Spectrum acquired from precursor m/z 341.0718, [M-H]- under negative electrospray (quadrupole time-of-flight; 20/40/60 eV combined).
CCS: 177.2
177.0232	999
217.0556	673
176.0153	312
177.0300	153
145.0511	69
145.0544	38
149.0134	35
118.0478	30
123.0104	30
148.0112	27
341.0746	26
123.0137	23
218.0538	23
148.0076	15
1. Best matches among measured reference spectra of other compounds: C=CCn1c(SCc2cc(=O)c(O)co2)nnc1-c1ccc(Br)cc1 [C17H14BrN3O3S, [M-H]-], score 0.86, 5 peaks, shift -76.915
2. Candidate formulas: C14H8F2N8O (+0.5 ppm), C16H14N4O3S (+1.2 ppm), C13H21ClFO5P (-2.5 ppm), C12H22O7S2 (-4.7 ppm), C15H16ClF5O (-5.6 ppm); 102 CHNOPSFCl formulas within 10 ppm
3. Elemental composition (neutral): C16H14N4O3S
4. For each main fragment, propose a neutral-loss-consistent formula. 217.0556 C10H9N4S-, 177.0232 C7H5N4S-, 145.0511 C7H5N4-, 123.0104 C6H3O3-
5. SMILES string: C=CCn1c(SCc2cc(=O)c(O)co2)nnc1-c1ccncc1
